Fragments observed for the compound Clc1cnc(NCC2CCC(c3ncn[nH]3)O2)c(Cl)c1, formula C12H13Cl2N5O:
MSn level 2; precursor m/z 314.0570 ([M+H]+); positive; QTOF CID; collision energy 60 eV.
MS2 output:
strong (>30%): 145.9564 [C5H2Cl2N+] 165.0221 [C8H6ClN2+] 174.9830 [C6H5Cl2N2+] 108.0562 [C5H6N3+] 109.9799 [C5HClN+] 200.9986 [C8H7Cl2N2+] 161.9750
medium (5-30%): 186.9833 [C7H5Cl2N2+] 111.9954 [C5H3ClN+] 98.0358 [C3H4N3O+] 134.0714 [C7H8N3+] 80.0499 [C5H6N+]
Ion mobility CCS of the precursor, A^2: 165.5
